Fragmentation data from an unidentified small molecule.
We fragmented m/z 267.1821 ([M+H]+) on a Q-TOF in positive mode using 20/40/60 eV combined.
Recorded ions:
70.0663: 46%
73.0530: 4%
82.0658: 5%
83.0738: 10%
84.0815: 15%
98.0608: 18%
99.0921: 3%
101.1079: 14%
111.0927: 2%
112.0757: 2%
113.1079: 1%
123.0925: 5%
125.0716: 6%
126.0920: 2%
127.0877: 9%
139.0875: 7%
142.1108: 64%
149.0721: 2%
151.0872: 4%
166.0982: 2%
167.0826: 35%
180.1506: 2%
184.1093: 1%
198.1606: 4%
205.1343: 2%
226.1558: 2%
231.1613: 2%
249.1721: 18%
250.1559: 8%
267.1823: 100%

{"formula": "C13H22N4O2", "groups": "amide; primary amine; pyrrolidine; pyrazole", "smiles": "Cc1nn(C)c(C)c1OCC(=O)N1CCCC1CN"}
